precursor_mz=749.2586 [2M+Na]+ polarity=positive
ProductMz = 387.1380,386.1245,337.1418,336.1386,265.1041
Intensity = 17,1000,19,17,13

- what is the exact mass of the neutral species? 363.1343
- Anyone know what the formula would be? C16H18FN5O4
- Instrument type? Bruker timsTOF Pro 2
- Collision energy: stepped 20/40/60 eV
- CCS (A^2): 267.8
